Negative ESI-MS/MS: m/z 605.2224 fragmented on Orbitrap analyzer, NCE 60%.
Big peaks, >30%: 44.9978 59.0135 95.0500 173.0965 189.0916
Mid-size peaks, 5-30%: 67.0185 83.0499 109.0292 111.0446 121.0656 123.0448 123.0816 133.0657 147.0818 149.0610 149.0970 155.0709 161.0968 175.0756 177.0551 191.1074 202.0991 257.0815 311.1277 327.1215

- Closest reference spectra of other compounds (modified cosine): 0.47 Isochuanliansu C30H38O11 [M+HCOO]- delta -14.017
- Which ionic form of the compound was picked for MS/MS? [M+HCOO]-
- What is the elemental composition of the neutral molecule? C29H36O11
- Hallmark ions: 59.0135 = acetate or sugar cross-ring ion
- Class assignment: Triterpenoids
- SMILES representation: C1C(=O)OC(c2ccoc2)C2(C)CCC3C4(C)C(=O)C(O)(C(OC(C)=O)C(C)(C)C4C(O)C(=O)OC)C4OC34C12
